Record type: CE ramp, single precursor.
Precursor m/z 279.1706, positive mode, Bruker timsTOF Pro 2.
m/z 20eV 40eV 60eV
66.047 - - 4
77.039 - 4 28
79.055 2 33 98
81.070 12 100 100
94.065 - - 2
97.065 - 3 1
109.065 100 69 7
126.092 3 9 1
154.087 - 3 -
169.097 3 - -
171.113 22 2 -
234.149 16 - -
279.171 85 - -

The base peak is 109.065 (C7H9O+) when the collision energy is low and 81.070 (C6H9+) when it is high.
- What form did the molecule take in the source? [M+H-CH3OH]+
- Fragment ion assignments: 234.149 C14H20NO2+, 171.113 C8H15N2O2+, 109.065 C7H9O+, 81.070 C6H9+, 79.055 C6H7+, 77.039 C6H5+
- Assigned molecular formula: C16H26N2O4
- Enter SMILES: COC1(C(=O)N2CC3COCCC3(C(N)=O)C2)CCCCC1
